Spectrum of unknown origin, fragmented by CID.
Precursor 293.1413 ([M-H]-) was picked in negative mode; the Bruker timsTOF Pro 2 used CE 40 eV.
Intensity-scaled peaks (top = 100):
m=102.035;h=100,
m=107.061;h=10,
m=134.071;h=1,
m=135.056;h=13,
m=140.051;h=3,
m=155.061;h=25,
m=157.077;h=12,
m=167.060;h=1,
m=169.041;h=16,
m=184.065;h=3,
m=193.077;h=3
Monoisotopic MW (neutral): 294.1481. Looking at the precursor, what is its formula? C17H17N4O-. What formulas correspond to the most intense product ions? 169.041 C10H5N2O-; 155.061 C10H7N2-; 102.035 C7H4N-. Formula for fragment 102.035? C7H4N-. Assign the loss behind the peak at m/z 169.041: C7H12N2. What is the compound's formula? C17H18N4O. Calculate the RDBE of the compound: 11. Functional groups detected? amide; nitrile; benzene ring; imidazole. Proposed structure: CC(Cc1cnc[nH]1)C(=O)NC1(c2cccc(C#N)c2)CC1.
